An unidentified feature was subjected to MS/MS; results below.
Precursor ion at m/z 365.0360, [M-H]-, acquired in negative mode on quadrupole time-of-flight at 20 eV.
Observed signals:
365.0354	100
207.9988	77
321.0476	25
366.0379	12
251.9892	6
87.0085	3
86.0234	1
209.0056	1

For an [M-H]- ion, the uncharged species has mass 365.0360 + 1.0073 = 366.0433 Da.
Mass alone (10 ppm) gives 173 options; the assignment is C16H15ClN2O4S, error -2.3 ppm, RDBE 10.
Candidate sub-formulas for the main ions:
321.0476 C15H14ClN2O2S-, loss of carbon dioxide (CO2)
207.9988 C10H7ClNS-, loss of C6H7NO4
87.0085 C3H3O3-, loss of C13H11ClN2OS
Pieces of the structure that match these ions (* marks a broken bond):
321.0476 *C1CN(C(=O)c2sc(-c3cccc(Cl)c3)nc2C)CCO1
207.9988 *c1sc(-c2cccc(Cl)c2)nc1C
The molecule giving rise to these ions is Cc1nc(-c2cccc(Cl)c2)sc1C(=O)N1CCOC(C(=O)O)C1 (C16H15ClN2O4S).
